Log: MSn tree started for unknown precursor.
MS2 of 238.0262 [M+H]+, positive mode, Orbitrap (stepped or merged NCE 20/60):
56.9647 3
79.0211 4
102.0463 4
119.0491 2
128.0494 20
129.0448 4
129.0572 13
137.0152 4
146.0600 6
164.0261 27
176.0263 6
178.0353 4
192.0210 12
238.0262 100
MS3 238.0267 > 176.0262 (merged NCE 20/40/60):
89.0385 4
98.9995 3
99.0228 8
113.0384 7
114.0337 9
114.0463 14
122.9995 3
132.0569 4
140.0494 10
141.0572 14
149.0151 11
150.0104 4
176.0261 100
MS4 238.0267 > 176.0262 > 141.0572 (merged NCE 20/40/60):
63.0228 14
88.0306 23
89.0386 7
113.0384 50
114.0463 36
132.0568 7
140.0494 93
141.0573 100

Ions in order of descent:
C11H9ClNO3+ -(CH2O3)-> C10H7ClN+ -(Cl)-> C10H7N+
Deduce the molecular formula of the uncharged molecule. C11H8ClNO3
Structural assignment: Cn1cc(C(=O)O)c(=O)c2cc(Cl)ccc21
Proposed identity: 6-chloro-1-methyl-4-oxo-1,4-dihydroquinoline-3-carboxylic acid
